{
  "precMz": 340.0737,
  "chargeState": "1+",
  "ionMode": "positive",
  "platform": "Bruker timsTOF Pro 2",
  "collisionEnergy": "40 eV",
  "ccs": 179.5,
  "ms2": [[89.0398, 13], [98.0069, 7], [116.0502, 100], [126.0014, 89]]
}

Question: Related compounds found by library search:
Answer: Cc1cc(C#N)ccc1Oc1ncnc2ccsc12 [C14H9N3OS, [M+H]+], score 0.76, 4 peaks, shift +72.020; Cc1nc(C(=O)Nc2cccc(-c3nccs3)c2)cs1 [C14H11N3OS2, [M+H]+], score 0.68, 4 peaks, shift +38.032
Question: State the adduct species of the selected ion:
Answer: [M+H]+
Question: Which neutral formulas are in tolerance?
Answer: C15H12F3N3OS (+3.3 ppm), C25H9NO (-5.9 ppm), C8H13F4N3O7 (-7.5 ppm), C15H9F4N3O2 (+9.8 ppm); 99 CHNOPSFCl formulas within 10 ppm
Question: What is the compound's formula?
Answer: C15H12F3N3OS
Question: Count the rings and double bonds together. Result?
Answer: 10
Question: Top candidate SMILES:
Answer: Cc1nc(C(=O)N(Cc2ccc(C#N)cc2)CC(F)(F)F)cs1
Question: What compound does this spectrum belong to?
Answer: N-[(4-cyanophenyl)methyl]-2-methyl-N-(2,2,2-trifluoroethyl)-1,3-thiazole-4-carboxamide
